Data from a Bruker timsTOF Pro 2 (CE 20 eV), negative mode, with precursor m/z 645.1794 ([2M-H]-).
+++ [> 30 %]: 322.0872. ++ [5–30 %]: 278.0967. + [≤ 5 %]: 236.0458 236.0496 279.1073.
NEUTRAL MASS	323.0940
FORMULA	C14H17N3O4S
GROUPS	carboxylic acid; aniline nitrogen; sulfonamide; benzene ring; imidazole
SMILES	CC(C)n1cnc(S(=O)(=O)Nc2cccc(CC(=O)O)c2)c1
